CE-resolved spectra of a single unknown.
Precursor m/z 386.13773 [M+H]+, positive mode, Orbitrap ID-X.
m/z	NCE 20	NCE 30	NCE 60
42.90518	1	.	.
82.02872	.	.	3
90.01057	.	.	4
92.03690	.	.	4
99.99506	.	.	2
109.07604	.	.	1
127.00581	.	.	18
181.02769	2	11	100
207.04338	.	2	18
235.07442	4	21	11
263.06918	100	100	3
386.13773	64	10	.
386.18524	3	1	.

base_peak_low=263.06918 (C12H12ClN4O+); base_peak_high=181.02769 (C7H6ClN4+)
formula	C19H20ClN5O2
name	1-{8-CHLORO-[1,2,4]TRIAZOLO[4,3-A]PYRIDIN-3-YL}-N-(3-METHOXYPHENYL)PIPERIDINE-4-CARBOXAMIDE
smiles	c1(OC)cccc(NC(=O)C2CCN(c3nnc4c(Cl)cccn34)CC2)c1
